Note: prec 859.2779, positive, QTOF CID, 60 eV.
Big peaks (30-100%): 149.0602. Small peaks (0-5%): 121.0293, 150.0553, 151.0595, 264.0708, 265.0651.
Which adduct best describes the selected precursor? [2M+H]+
Monoisotopic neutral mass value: 429.1358
Identify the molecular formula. C21H23N3O5S
Predicted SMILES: N(C(=O)OC)c1ccc(NC(=O)C2CSCN2C(=O)c2ccc(OCC)cc2)cc1
